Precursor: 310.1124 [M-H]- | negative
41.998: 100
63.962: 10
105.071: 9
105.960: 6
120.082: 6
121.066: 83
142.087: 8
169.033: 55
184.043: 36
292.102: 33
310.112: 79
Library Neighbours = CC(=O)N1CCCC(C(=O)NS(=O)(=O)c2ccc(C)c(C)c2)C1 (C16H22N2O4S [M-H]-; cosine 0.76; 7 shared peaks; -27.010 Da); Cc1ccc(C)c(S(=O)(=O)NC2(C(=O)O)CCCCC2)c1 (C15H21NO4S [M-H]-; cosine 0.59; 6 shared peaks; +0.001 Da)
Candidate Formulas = C15H21NO4S (+1.8 ppm), C12H22FNO5S (-1.9 ppm), C10H16F3N5O3 (-2.7 ppm); 18 CHNOPSFCl formulas within 5 ppm
Formula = C15H21NO4S
Fragments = 184.043 C8H10NO2S-, 169.033 C8H9O2S-, 41.998 CNO-
Diagnostic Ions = 41.998 = cyanate
Smiles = Cc1ccc(S(=O)(=O)NC(=O)C2CCOC(C)C2)c(C)c1
Instrument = Orbitrap ID-X
Collision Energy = NCE 45%
